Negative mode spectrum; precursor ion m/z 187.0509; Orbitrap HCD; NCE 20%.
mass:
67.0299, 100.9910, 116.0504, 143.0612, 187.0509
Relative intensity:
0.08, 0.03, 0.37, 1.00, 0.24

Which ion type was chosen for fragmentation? [M-H]-
What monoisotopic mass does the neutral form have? 188.0586
Formula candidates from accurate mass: C10H8N2O2 (-2.1 ppm), C5H9ClN6 (+2.4 ppm), C5H8F4N2O (+4.8 ppm); 4 CHNOPSFCl formulas within 5 ppm
Q: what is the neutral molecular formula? C10H8N2O2
Q: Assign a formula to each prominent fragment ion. 143.0612 C9H7N2-, 67.0299 C3H3N2-
Ring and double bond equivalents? 8
Which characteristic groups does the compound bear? carboxylic acid; benzene ring; pyrazole
Compound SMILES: O=C(O)c1cccc(-n2cccn2)c1
Name: 3-(1H-pyrazol-1-yl)benzoic acid
